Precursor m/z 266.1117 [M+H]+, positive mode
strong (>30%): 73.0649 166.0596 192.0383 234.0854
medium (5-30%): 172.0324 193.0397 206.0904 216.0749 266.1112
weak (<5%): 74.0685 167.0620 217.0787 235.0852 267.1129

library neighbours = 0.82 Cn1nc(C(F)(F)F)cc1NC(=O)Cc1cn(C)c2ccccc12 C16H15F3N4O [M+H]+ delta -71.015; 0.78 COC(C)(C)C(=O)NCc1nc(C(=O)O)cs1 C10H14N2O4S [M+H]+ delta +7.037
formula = C10H14F3N3O2
fragments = 234.0854 C9H11F3N3O+, 216.0749 C9H9F3N3+, 192.0383 C6H5F3N3O+, 166.0596 C5H7F3N3+, 73.0649 C4H9O+
smiles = CCC(OC)C(=O)Nc1[nH]nc(C(F)(F)F)c1C
instrument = Bruker timsTOF Pro 2
collision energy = 20 eV
ccs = 153.6
